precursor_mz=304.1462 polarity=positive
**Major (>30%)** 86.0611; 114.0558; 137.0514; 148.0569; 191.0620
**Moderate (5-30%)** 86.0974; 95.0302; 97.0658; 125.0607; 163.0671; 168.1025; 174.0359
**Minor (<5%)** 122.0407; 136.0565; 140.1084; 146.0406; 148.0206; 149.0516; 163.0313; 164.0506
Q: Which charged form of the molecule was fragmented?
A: [M+H]+
Q: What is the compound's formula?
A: C16H18FN3O2
Q: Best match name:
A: N-cyclobutyl-3-[3-(4-fluorophenyl)-1,2,4-oxadiazol-5-yl]-N-methylpropanamide
Q: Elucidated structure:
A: CN(C(=O)CCc1nc(-c2ccc(F)cc2)no1)C1CCC1
Q: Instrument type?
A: Bruker timsTOF Pro 2
Q: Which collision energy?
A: 40 eV
Q: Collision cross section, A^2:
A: 173.9
